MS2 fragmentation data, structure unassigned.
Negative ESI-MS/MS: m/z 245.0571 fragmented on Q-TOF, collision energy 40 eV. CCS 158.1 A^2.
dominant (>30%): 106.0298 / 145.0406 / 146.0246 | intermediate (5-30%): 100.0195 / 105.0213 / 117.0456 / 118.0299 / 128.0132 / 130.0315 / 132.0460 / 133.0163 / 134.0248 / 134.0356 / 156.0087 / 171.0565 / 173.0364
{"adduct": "[M-H]-", "precursor_ion": "C12H9N2O4-", "fragments": "173.0364 C9H5N2O2-; 156.0087 C9H2NO2-; 145.0406 C8H5N2O-", "formula": "C12H10N2O4", "rdbe": "9", "groups": "carboxylic acid, benzene ring, pyrazole", "smiles": "O=C(O)c1cc(-c2ccc3c(c2)OCCO3)[nH]n1", "name": "5-(2,3-dihydro-1,4-benzodioxin-6-yl)-1H-pyrazole-3-carboxylic acid"}
